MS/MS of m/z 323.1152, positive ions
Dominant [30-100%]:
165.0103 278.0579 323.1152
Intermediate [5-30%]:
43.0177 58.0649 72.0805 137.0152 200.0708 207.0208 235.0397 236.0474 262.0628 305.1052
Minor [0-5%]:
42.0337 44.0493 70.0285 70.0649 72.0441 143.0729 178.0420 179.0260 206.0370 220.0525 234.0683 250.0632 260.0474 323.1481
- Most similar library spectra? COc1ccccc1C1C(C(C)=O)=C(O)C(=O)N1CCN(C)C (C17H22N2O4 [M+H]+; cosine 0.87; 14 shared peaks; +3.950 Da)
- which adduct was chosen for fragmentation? [M+H]+
- Neutral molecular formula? C16H19ClN2O3
- Give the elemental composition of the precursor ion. C16H20ClN2O3+
- Product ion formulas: 278.0579 C14H13ClNO3+, 165.0103 C9H6ClO+, 72.0805 C4H10N+
- Are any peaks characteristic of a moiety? 58.0649 = dimethyliminium
- Report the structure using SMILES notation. CC(=O)C1=C(O)C(=O)N(CCN(C)C)C1c1ccc(Cl)cc1
- Instrument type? Orbitrap ID-X
- Which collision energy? NCE 20/30/60 merged
